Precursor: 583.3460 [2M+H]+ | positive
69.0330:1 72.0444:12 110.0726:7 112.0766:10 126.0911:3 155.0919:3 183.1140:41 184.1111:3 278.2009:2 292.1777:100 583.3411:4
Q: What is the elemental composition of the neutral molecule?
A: C14H21N5O2
Q: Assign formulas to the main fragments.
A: 292.1777 C14H22N5O2+; 183.1140 C9H15N2O2+; 72.0444 C3H6NO+
Q: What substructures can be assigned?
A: amide, lactam
Q: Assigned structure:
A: CC1CC(=O)NC(C(=O)NCCn2cnnc2C2CC2)C1
Q: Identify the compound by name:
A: (2S,4S)-N-[2-(3-cyclopropyl-4H-1,2,4-triazol-4-yl)ethyl]-4-methyl-6-oxopiperidine-2-carboxamide
Q: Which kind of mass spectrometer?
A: Bruker timsTOF Pro 2
Q: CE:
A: 20/40/60 eV combined
Q: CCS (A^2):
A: 230.5
